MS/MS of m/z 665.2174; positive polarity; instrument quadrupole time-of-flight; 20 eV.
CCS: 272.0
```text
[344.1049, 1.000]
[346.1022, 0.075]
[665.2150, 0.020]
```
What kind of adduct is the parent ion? [2M+Na]+
What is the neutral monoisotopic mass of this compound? 321.1147
Top-ranked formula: C15H19N3O3S
Ion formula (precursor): C30H38N6NaO6S2+
